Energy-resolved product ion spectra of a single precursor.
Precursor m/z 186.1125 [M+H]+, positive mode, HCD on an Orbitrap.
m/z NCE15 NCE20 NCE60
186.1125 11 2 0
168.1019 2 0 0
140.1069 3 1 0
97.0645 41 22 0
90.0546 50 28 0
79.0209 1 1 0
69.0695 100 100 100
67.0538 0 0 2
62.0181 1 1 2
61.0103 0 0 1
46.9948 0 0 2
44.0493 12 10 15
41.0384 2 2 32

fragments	97.0645 C6H9O+, 90.0546 C3H8NO2+, 69.0695 C5H9+, 44.0493 C2H6N+, 41.0384 C3H5+
formula	C9H15NO3
smiles	N(C(=O)C1CCCC1)C(C)C(=O)O
